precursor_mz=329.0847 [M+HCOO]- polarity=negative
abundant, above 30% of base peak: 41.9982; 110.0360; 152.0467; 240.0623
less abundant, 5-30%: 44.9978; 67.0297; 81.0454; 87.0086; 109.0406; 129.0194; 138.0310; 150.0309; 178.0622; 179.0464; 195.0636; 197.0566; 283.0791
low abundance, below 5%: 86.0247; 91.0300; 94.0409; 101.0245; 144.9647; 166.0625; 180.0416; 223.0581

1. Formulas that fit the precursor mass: C9H12N6O5 (-1.5 ppm), C10H19ClFN2O2P (+2.9 ppm), C8H16N2O9 (+3.2 ppm); 17 CHNOPSFCl formulas within 5 ppm
2. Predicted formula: C9H12N6O5
3. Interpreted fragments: 240.0623 C9H10N3O5-, 152.0467 C6H6N3O2-, 110.0360 C4H4N3O-
4. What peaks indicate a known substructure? 41.9982 = cyanate
5. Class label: Carbohydrates and carbohydrate conjugates
6. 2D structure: [N-]=[N+]=NC1(CO)OC(n2ccc(N)nc2=O)C(O)C1O
7. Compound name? 4'-Azidocytidine
8. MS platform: Orbitrap ID-X
9. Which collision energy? merged NCE 15/20/60
